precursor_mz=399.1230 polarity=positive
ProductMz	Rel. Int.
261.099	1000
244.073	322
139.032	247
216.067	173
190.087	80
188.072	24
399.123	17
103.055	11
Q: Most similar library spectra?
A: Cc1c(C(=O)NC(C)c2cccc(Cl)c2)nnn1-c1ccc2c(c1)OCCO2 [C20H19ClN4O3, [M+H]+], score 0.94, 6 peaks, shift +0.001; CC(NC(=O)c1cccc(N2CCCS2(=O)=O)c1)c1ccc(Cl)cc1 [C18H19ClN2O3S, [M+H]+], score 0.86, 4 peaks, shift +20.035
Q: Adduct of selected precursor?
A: [M+H]+
Q: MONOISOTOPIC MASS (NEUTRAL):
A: 398.1146
Q: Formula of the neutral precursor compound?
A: C20H19ClN4O3
Q: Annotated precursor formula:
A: C20H20ClN4O3+
Q: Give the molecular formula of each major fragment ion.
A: 261.099 C12H13N4O3+, 139.032 C8H8Cl+
Q: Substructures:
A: amide; benzene ring; aryl chloride
Q: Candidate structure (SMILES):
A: Cc1c(C(=O)NC(C)c2ccccc2Cl)nnn1-c1ccc2c(c1)OCCO2
Q: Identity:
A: N-[(1S)-1-(2-chlorophenyl)ethyl]-1-(2,3-dihydro-1,4-benzodioxin-6-yl)-5-methyl-1H-1,2,3-triazole-4-carboxamide
Q: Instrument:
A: Bruker timsTOF Pro 2
Q: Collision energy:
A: 20 eV
Q: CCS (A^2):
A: 199.3
